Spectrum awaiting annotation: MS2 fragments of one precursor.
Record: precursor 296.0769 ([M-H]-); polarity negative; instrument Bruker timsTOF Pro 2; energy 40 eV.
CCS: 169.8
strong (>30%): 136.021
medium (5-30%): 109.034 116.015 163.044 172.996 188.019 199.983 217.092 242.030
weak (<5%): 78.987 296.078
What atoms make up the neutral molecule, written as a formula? C14H16FNO3S. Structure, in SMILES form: CS(=O)(=O)c1ccc(NC(=O)C2CC=CCC2)cc1F.
